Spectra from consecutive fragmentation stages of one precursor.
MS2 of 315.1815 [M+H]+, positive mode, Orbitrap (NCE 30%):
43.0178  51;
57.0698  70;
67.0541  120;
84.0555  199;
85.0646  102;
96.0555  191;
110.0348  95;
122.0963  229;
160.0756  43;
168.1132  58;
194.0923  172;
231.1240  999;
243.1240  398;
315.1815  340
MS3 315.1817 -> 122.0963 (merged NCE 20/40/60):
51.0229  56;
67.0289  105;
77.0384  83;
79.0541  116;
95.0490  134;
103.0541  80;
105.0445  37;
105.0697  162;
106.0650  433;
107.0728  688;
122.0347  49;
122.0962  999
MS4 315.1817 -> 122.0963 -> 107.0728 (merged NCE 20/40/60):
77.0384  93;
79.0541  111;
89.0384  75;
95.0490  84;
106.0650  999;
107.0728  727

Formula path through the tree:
C17H23N4O2+ -(C9H11N3O2)-> C8H12N+ -(CH3)-> C7H9N+
1. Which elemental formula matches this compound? C17H22N4O2
2. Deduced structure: Cc1ccc(NC(=O)Nc2cnn(C3CCOCC3)c2)cc1C
